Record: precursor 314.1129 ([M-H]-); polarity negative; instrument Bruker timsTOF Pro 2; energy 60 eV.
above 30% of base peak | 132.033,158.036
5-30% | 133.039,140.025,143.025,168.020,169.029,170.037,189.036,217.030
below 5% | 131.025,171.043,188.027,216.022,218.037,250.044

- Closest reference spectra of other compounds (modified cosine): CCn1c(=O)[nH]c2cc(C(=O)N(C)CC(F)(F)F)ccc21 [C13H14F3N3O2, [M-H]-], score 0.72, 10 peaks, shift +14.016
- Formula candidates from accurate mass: C10H26N3O2PS2 (-0.7 ppm), C14H16F3N3O2 (+2.3 ppm), C13H21ClF3NO2 (-3.5 ppm); 43 CHNOPSFCl formulas within 10 ppm
- What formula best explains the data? C14H16F3N3O2
- Assign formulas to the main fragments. 158.036 C8H4N3O-, 140.025 C8H2N3-, 132.033 C7H4N2O-
- SMILES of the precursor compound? CCCCN(CC(F)(F)F)C(=O)c1ccc2[nH]c(=O)[nH]c2c1
